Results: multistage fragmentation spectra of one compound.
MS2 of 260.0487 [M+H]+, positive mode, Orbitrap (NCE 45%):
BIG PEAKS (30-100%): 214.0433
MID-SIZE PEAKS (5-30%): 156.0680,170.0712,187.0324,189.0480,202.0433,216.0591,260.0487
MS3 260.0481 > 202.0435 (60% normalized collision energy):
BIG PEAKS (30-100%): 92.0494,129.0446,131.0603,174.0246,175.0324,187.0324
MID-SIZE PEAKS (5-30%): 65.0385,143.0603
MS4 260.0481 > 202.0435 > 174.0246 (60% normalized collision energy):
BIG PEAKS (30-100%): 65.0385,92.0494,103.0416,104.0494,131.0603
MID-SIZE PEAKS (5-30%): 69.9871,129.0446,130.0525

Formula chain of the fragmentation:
C12H10N3O2S+ -(C2H2O2)-> C10H8N3S+ -(CH2N)-> C9H6N2S+
Question: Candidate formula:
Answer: C12H9N3O2S
Question: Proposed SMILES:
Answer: O=C([O-])C[n+]1c(-c2cscn2)[nH]c2ccccc21
